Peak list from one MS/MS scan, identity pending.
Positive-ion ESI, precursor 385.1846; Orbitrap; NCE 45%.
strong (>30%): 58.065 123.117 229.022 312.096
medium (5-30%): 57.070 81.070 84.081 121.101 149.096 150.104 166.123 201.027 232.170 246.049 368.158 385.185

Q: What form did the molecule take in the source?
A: [M+H]+
Q: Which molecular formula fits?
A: C19H33BrN2O
Q: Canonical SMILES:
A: CC1(C)CC(NC(=O)C23CCC(C)(C2Br)C3(C)C)CC(C)(C)N1
